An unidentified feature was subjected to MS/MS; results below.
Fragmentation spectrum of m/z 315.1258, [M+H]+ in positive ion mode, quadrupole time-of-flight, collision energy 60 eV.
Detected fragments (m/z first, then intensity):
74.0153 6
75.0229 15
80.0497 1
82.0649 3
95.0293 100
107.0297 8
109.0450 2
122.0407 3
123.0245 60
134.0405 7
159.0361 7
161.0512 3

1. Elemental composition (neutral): C16H15FN4O2
2. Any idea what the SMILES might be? N#Cc1nc(-c2ccc(F)cc2)oc1N1CCC(C(N)=O)CC1
3. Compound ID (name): 1-[4-cyano-2-(4-fluorophenyl)-1,3-oxazol-5-yl]piperidine-4-carboxamide
